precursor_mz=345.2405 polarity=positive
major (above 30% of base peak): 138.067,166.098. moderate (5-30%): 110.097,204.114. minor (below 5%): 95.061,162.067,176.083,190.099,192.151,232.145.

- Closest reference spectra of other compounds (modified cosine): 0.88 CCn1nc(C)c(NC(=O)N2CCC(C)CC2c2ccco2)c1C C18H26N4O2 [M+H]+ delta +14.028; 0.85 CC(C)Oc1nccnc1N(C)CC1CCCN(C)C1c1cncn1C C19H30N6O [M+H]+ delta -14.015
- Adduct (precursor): [M+H]+
- Formula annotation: C18H28N6O
- Equivalents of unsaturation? 8
- 2D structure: CCOc1cncc(N(C)CC2CCCN(C)C2c2ccnn2C)n1
- Instrument: Bruker timsTOF Pro 2
- Energy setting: 40 eV
- CCS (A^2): 179.5
